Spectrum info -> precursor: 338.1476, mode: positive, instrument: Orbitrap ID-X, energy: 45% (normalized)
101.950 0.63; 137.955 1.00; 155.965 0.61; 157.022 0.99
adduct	[M+Na]+
formula	C17H21N3O3
